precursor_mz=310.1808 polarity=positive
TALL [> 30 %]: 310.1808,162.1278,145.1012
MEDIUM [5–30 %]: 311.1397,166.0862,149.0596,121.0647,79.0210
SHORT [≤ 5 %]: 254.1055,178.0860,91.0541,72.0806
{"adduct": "[M+H-H2O]+", "neutral_mass": "327.1834", "formula": "C20H25NO3", "fragments": "162.1278 C11H16N+; 145.1012 C11H13+; 121.0647 C8H9O+", "smiles": "COc1cccc(CC(=O)NCC(C)(O)CCc2ccccc2)c1", "instrument": "Orbitrap ID-X", "collision_energy": "20% (normalized)"}
